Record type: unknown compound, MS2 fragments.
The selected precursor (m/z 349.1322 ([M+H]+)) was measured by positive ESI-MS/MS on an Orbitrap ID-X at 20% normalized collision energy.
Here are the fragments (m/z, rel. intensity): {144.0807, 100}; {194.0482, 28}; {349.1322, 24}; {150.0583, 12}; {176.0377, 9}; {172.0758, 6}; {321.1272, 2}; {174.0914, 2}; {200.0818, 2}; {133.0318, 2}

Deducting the [M+H]+ adduct from the precursor gives 349.1322 - 1.0073 = 348.1249 Da.
Formula: C16H20N4O3S, -2.0 ppm, RDBE 9 (one of 44 candidates at 5 ppm).
Breaking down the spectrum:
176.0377 C6H10NO3S+, loss of C10H11N3
150.0583 C5H12NO2S+, loss of C11H9N3O
So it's Cc1c(CC(=O)N2CCC(S(C)(=O)=O)C2)nnn1-c1ccccc1, which fits C16H20N4O3S.
